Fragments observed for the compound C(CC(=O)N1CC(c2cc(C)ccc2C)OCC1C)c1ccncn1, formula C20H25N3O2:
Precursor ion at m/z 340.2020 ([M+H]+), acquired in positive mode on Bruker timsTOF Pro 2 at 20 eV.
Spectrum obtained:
        MZ  Intensity
  107.0612      0.062
  135.0562      1.000
  206.1546      0.061
  340.2028      0.097
